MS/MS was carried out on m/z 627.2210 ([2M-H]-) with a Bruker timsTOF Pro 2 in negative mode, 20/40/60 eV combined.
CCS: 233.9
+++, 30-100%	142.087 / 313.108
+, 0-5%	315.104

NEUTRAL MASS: 314.1146
FORMULA: C13H19ClN4O3
SMILES: CC1CC(C(=O)O)CN(C(=O)NCc2nn(C)cc2Cl)C1
NAME: 1-{[(4-chloro-1-methyl-1H-pyrazol-3-yl)methyl]carbamoyl}-5-methylpiperidine-3-carboxylic acid
